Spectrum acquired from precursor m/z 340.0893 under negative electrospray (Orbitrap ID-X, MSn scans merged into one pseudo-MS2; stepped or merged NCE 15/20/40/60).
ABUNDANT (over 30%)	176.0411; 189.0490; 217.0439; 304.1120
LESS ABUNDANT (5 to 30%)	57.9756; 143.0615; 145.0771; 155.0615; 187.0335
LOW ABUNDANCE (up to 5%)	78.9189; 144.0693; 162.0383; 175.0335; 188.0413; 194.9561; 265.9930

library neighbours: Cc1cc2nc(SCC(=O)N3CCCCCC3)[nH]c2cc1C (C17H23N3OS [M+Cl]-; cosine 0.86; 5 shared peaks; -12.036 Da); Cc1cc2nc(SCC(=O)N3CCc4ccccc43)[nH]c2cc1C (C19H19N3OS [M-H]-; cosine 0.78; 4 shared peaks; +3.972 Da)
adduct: [M+Cl]-
neutral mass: 305.1198
formula: C15H19N3O2S
fragments: 304.1120 C15H18N3O2S-, 217.0439 C11H9N2OS-, 189.0490 C10H9N2S-
smiles: Cc1ccc2[nH]c(SCC(=O)N3CCOCC3)nc2c1C
